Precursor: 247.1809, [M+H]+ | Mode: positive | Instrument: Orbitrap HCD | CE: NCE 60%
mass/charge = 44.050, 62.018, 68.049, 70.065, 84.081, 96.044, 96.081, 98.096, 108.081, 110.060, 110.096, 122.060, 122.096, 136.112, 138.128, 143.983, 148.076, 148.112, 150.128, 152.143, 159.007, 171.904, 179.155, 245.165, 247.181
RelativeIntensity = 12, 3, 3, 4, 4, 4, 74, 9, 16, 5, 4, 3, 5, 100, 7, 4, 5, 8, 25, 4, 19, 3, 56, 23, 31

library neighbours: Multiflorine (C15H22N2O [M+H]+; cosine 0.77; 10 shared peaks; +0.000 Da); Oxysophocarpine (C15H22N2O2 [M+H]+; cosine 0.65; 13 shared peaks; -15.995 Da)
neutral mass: 246.1732
formula: C15H22N2O
fragments: 179.155 C11H19N2+; 150.128 C10H16N+; 148.112 C10H14N+; 136.112 C9H14N+; 108.081 C7H10N+; 98.096 C6H12N+; 96.081 C6H10N+; 44.050 C2H6N+
class: Lupin alkaloids / Matrine alkaloids
np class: Alkaloids; Lysine alkaloids
groups: lactam, tertiary amine, piperidine
name: Sophocarpine
smiles: O=C1C=CCC2C3CCCN4CCCC(CN12)C34
